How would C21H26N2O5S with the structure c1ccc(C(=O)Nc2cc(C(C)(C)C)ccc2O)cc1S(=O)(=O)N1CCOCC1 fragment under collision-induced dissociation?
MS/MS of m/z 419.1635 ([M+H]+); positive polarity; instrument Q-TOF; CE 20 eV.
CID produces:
> 30 %	254.049 / 363.101 / 419.164
5–30 %	365.100
≤ 5 %	256.047
CCS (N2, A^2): 210.5
